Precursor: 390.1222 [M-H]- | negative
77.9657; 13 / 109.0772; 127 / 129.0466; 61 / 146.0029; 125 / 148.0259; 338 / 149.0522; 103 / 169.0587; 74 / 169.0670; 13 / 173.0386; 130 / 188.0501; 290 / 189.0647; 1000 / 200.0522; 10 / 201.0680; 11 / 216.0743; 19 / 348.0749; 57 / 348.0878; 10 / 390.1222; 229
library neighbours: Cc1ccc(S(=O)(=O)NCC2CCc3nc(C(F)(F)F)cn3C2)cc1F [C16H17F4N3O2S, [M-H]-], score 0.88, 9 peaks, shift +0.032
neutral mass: 391.1290
candidate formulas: C15H20F3N5O2S (+1.3 ppm), C14H19F2N5O6 (-2.2 ppm), C14H28Cl2FN3O2S (+8.0 ppm); 127 CHNOPSFCl formulas within 10 ppm
formula: C15H20F3N5O2S
fragments: 189.0647 C8H8F3N2-, 188.0501 C6H10N3O2S-, 173.0386 C6H9N2O2S-
smiles: CC(C)n1cnc(S(=O)(=O)NCC2CCc3nc(C(F)(F)F)cn3C2)c1
instrument: Bruker timsTOF Pro 2
collision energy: 40 eV
ccs: 194.4
